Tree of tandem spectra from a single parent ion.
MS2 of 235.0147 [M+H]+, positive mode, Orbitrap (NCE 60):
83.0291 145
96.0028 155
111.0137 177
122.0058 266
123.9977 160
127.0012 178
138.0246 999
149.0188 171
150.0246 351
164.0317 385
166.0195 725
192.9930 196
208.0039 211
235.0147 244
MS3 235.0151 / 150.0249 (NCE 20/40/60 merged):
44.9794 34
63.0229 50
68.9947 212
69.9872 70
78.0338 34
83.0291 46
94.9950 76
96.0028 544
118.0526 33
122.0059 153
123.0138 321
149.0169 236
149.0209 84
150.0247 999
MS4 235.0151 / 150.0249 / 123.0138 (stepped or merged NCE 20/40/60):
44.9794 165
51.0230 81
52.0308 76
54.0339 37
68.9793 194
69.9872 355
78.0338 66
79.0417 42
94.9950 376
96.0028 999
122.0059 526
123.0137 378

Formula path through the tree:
C8H6F3N2OS+, minus CF3O gives C7H6N2S+, minus CHN gives C6H5NS+
- Which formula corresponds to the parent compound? C8H5F3N2OS
- Compound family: Organoheterocyclic compounds > Benzothiazoles
- Name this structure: riluzole
- Which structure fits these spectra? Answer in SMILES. c1c(OC(F)(F)F)ccc2nc(N)sc12
